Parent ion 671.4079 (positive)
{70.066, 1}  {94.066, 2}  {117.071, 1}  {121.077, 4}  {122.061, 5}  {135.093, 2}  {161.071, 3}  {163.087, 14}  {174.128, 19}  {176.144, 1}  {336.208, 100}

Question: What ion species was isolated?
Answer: [2M+H]+
Question: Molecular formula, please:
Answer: C21H25N3O
Question: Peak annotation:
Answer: 336.208 C21H26N3O+; 174.128 C12H16N+; 163.087 C9H11N2O+
Question: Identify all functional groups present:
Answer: amide, benzene ring, piperidine, pyrimidine
Question: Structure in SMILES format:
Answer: Cc1ncc(C(=O)N2CCC(c3ccccc3)CC2C)c(C2CC2)n1
Question: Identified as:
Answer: 4-cyclopropyl-2-methyl-5-(2-methyl-4-phenylpiperidine-1-carbonyl)pyrimidine
Question: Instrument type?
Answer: Bruker timsTOF Pro 2
Question: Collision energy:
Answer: 60 eV
Question: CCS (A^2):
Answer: 276.1
